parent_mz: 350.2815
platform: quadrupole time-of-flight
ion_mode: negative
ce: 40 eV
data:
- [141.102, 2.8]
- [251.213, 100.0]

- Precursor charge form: [M-H]-
- Mass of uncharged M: 351.2886
- Possible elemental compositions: C20H37N3O2 (+0.6 ppm), C17H38FN3O3 (-2.7 ppm), C15H38ClN7 (+3.0 ppm), C15H35F2N7 (-9.7 ppm); 8 CHNOPSFCl formulas within 10 ppm
- Which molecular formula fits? C20H37N3O2
- 2D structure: CC(C)CNC(=O)N1CCCC(CC(=O)NC2CCCCCCC2)C1
